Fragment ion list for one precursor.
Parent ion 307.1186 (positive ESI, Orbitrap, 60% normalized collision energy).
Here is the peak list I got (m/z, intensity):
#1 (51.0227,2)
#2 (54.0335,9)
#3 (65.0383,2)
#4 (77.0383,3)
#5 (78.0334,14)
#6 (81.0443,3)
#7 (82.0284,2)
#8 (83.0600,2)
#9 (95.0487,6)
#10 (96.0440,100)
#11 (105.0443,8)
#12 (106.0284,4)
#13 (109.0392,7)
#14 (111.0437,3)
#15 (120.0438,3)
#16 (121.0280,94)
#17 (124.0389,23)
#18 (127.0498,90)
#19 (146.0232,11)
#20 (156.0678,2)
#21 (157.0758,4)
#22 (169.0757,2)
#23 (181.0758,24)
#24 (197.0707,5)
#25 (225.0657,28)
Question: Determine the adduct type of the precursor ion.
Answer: [M+H]+
Question: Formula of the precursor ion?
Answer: C17H15N4O2+
Question: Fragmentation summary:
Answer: 225.0657 C13H9N2O2+; 197.0707 C12H9N2O+; 181.0758 C12H9N2+; 146.0232 C8H4NO2+; 109.0392 C5H5N2O+; 106.0284 C6H4NO+; 105.0443 C6H5N2+; 78.0334 C5H4N+
Question: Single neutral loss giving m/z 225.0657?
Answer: C4H6N2
Question: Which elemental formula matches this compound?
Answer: C17H14N4O2
Question: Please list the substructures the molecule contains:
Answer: amide; ketone; benzene ring; pyridine; imidazole
Question: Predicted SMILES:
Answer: Cn1ccnc1C(=O)c1ccc(NC(=O)c2ccccn2)cc1
